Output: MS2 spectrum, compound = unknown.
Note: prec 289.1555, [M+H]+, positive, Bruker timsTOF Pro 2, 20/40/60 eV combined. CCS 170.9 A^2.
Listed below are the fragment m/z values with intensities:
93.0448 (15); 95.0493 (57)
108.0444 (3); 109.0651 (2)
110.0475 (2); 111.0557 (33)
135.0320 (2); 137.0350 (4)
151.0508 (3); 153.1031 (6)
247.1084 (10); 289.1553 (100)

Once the [M+H]+ adduct is accounted for, M = 289.1555 - 1.0073 = 288.1482 Da.
Only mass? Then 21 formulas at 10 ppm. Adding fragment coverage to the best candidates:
C9H20N8OS +0.5 ppm, 93%
C16H20N2O3 +2.9 ppm, 100%
C11H21ClN6O +5.9 ppm, 100%
C10H21N6O2P +6.5 ppm, 100%
Parsimony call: C16H20N2O3 (+2.9 ppm, RDBE 8) beats C11H21ClN6O, which covers the fragments equally but needs more heteroatom kinds.
Going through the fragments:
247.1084 C13H15N2O3+, loss of propene (C3H6)
153.1031 C8H13N2O+, loss of C8H8O2
111.0557 C5H7N2O+, loss of C11H14O2
95.0493 C6H7O+, loss of C10H14N2O2
93.0448 C5H5N2+, loss of C11H16O3
Fragment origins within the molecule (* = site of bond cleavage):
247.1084 *n1cc(NC(=O)CCc2ccc(C)o2)ccc1=O
153.1031 *Nc1ccc(=O)n(CCC)c1
111.0557 *Nc1ccc(=O)n(*)c1
95.0493 *Cc1ccc(C)o1
In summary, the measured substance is CCCn1cc(NC(=O)CCc2ccc(C)o2)ccc1=O, of composition C16H20N2O3.
